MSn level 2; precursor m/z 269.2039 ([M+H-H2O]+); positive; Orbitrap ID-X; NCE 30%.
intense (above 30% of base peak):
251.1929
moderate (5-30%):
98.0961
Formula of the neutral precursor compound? C13H27BN2O4
Structure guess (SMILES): NC(CCCCB(O)O)(CCN1CCCCC1)C(=O)O
What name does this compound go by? Arginase inhibitor 1
